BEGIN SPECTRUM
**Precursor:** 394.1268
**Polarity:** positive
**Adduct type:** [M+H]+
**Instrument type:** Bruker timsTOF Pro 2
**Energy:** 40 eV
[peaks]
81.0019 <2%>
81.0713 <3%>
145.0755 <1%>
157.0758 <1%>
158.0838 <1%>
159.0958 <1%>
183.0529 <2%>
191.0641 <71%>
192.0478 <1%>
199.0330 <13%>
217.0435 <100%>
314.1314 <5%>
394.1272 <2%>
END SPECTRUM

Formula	C18H23N3O3S2
Smiles	Cc1cc(-c2ncccc2NC(=O)NC2CCC(S(C)(=O)=O)CC2)cs1
Name	1-(4-methanesulfonylcyclohexyl)-3-[2-(5-methylthiophen-3-yl)pyridin-3-yl]urea
